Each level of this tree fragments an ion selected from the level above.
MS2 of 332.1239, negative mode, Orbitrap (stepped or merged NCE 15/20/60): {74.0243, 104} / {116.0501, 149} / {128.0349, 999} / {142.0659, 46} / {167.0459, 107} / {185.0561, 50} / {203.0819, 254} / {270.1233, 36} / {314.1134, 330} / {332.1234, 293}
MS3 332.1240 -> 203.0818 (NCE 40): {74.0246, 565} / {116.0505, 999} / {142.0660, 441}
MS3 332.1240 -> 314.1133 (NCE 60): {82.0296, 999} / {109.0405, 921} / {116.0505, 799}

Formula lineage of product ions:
C16H18N3O5- -(C5H7NO3)-> C11H11N2O2-
C16H18N3O5- -(H2O)-> C16H16N3O4-
ADDUCT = [M-H]-
FORMULA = C16H19N3O5
SMILES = NC(CCC(=O)NC(Cc1c[nH]c2ccccc12)C(=O)O)C(=O)O
NAME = Bestim
